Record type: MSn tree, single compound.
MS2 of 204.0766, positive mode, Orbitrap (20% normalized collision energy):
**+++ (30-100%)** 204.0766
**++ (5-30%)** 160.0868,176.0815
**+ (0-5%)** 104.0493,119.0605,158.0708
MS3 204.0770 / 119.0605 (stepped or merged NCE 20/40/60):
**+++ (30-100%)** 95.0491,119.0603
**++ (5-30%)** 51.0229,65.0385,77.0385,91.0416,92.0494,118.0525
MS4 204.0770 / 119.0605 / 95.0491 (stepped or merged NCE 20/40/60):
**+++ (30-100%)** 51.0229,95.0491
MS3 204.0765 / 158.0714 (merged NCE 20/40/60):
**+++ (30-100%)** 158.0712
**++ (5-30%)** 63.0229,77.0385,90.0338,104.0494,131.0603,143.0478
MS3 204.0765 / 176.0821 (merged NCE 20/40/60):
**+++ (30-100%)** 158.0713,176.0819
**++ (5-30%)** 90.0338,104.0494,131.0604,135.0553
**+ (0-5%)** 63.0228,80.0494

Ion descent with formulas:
C10H10N3O2+, minus CH2O2 gives C9H8N3+
C10H10N3O2+, minus CO gives C9H10N3O+
What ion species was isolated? [M+H]+
What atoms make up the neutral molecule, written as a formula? C10H9N3O2
Q: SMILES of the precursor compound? Cn1cnc(-c2ccc(C(=O)O)cc2)n1
